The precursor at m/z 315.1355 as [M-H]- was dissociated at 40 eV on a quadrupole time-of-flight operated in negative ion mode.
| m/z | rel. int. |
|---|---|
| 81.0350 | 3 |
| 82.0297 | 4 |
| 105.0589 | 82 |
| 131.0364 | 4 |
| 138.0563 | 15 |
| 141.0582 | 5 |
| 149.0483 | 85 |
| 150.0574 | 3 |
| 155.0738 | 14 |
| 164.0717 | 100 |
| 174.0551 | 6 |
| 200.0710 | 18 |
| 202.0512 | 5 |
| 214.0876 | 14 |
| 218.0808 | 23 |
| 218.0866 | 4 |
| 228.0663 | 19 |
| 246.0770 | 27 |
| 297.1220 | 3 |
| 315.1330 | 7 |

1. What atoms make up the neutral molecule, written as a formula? C17H20N2O4
2. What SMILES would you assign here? COC(=O)c1ccc(C)c(NC(=O)C2CC(=O)N(C3CC3)C2)c1
